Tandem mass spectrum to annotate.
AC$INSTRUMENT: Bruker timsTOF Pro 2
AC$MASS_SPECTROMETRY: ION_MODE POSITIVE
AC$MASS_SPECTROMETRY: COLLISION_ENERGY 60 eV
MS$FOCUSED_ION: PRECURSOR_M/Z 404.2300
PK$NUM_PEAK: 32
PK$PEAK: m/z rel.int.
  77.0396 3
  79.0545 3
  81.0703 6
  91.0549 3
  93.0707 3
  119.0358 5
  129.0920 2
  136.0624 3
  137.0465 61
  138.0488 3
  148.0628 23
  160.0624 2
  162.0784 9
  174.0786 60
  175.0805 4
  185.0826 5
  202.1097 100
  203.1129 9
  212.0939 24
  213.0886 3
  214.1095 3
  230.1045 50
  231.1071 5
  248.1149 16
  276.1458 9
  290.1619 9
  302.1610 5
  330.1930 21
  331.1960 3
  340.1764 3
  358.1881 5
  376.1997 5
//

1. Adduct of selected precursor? [M+H]+
2. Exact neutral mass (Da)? 403.2220
3. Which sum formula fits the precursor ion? C20H30N5O4+
4. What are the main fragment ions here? 330.1930 C17H24N5O2+, 248.1149 C11H14N5O2+, 230.1045 C11H12N5O+, 212.0939 C11H10N5+, 202.1097 C10H12N5+, 174.0786 C8H8N5+, 162.0784 C7H8N5+, 148.0628 C6H6N5+
5. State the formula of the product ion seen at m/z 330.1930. C17H24N5O2+
6. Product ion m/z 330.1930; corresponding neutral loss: C3H6O2
7. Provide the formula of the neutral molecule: C20H29N5O4
8. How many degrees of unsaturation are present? 9
9. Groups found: ester, alcohol, piperidine, imidazole, pyrimidine
10. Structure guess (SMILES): CCOC(=O)C1CCCN(c2ncnc3c2ncn3CC(CO)C2CCOC2)C1
11. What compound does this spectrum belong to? ethyl 1-{9-[3-hydroxy-2-(oxolan-3-yl)propyl]-9H-purin-6-yl}piperidine-3-carboxylate
